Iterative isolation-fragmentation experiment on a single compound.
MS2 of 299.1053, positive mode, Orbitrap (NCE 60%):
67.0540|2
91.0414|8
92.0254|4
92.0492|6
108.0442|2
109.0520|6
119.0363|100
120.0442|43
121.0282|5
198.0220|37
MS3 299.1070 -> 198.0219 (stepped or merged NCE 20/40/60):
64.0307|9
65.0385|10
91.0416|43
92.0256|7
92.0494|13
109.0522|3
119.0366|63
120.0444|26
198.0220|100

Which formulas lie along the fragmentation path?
C13H19N2O4S+ -(C5H11NO)-> C8H8NO3S+
Q: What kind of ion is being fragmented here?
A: [M+H]+
Q: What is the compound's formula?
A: C13H18N2O4S
Q: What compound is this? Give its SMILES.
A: CS(=O)(=O)Nc1ccc(C(=O)NCC2(O)CCC2)cc1
